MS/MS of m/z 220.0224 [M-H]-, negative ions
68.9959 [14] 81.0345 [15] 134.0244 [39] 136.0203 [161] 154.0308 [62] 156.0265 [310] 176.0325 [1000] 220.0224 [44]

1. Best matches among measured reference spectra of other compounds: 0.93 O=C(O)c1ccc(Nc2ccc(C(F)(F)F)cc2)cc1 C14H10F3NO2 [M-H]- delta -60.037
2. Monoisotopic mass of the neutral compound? 221.0300
3. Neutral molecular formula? C8H6F3NO3
4. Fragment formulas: 176.0325 C7H5F3NO-, 156.0265 C7H4F2NO-, 136.0203 C7H3FNO-
5. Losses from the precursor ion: CO2 (carbon dioxide) to 176.0325
6. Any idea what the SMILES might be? O=C(O)c1cccn(CC(F)(F)F)c1=O
7. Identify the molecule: 2-Oxo-1-(2,2,2-trifluoroethyl)-1,2-dihydropyridine-3-carboxylic acid
8. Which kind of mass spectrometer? Orbitrap ID-X
9. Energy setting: 15% (normalized)
